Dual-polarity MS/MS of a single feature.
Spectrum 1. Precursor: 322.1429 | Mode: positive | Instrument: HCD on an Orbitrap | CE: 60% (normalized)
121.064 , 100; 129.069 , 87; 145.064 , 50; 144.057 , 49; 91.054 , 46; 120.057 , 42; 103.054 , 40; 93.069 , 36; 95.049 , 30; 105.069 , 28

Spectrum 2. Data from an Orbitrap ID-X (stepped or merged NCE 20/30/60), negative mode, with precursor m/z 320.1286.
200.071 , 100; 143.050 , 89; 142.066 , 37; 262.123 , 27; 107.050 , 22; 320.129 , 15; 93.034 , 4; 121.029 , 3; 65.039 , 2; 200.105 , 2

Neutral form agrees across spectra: 321.1356 from 322.1429 as [M+H]+; 321.1359 from 320.1286 as [M-H]-.
1. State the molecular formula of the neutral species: C20H19NO3
2. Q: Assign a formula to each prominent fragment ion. from the [M+H]+ precursor, 145.064 C10H9O+, 144.057 C10H8O+, 129.069 C10H9+, 121.064 C8H9O+, 91.054 C7H7+
3. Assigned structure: O=C(COc1ccc2ccccc2c1)NCCc1cccc(O)c1
4. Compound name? N-[2-(3-hydroxyphenyl)ethyl]-2-(naphthalen-2-yloxy)acetamide
